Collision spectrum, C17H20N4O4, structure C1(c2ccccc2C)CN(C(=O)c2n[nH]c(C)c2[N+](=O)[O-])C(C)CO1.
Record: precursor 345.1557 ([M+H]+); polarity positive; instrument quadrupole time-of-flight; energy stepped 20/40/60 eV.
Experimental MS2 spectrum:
# BIG PEAKS (>30%)
134.0974, 154.0259, 211.0828, 345.1566
# MID-SIZE PEAKS (5-30%)
115.0552, 117.0707, 119.0822, 174.1285, 192.1388, 244.1080, 287.1144, 327.1451
CCS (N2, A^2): 182.2
